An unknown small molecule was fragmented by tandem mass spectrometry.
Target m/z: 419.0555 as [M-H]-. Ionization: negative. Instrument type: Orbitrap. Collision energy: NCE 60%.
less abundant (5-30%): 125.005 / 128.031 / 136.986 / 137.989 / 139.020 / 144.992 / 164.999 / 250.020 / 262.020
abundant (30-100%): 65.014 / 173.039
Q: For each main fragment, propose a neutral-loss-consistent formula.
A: 262.020 C12H9ClN3S-
Q: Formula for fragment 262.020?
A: C12H9ClN3S-
Q: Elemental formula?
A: C19H15ClF2N4OS
Q: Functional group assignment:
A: amide, thioether, benzene ring, pyrimidine, aryl fluoride, aryl chloride
Q: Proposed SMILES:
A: O=C(CSc1cc(NCc2ccc(Cl)cc2)ncn1)Nc1cc(F)ccc1F
